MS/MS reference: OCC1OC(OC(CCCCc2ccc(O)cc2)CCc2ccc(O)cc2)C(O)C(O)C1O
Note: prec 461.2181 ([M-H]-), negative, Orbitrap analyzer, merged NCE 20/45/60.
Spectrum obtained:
strong (>30%): 299.1633 [C19H23O3-] 461.2155 [C25H33O8-] 59.0134 [C2H3O2-]
medium (5-30%): 71.0133 [C3H3O2-] 101.0239 [C4H5O3-] 89.0239 [C3H5O3-] 177.0913 [C11H13O2-] 149.0448 [C5H9O5-] 85.0290 [C4H5O2-] 73.0290 [C3H5O2-] 99.0083 [C4H3O3-] 113.0241 [C5H5O3-] 121.0654 [C8H9O-] 191.1069 [C12H15O2-] 106.0419 [C7H6O-]
